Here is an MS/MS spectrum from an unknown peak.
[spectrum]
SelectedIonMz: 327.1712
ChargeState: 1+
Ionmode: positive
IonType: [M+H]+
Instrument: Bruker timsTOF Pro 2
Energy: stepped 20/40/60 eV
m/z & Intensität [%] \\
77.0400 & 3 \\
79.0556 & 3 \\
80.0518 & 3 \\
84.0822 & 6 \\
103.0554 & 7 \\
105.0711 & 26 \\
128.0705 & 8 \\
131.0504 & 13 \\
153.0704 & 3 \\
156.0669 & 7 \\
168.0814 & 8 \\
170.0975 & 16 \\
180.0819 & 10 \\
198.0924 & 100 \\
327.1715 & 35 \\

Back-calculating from [M+H]+, 327.1712 - 1.0073 yields a neutral mass of 326.1639 Da.
Within 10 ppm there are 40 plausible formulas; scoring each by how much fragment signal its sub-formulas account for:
C10H24FN6O3P +2.4 ppm, 97%
C19H22N2O3 +2.7 ppm, 99%
C9H20F2N8O3 +3.9 ppm, 90%
C12H19FN8O2 +7.4 ppm, 92%
Looks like C19H22N2O3 is the answer: fragments fit, +2.7 ppm, RDBE 10.
Can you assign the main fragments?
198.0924 C13H12NO+, loss of C6H11NO2
180.0819 C13H10N+, loss of C6H13NO3
170.0975 C12H12N+, loss of C7H11NO3
168.0814 C12H10N+, loss of C7H13NO3
156.0669 C7H10NO3+, loss of C12H13N
128.0705 C6H10NO2+, loss of C13H13NO
105.0711 C8H9+, loss of C11H14N2O3
103.0554 C8H7+, loss of C11H16N2O3
84.0822 C5H10N+, loss of C14H13NO3
Bond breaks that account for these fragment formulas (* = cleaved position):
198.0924 *C(=O)c1cccn1CCc1ccccc1
170.0975 *c1cccn1CCc1ccccc1
168.0814 *c1cccn1CCc1ccccc1
156.0669 *C(=O)N1CCC(C)(C(=O)O)C1
Annotated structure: 3-methyl-1-[1-(2-phenylethyl)-1H-pyrrole-2-carbonyl]pyrrolidine-3-carboxylic acid (C19H22N2O3), C(=O)(c1cccn1CCc1ccccc1)N1CCC(C)(C(=O)O)C1
The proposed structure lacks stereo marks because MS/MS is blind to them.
